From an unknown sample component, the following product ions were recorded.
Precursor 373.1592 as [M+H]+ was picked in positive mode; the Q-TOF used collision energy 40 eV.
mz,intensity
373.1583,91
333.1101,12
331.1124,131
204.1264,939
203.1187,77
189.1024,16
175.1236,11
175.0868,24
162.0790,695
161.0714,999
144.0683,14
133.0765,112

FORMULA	C20H24N2O3S
SMILES	CCCN1C(=O)CCc2cc(NS(=O)(=O)c3ccc(C)c(C)c3)ccc21
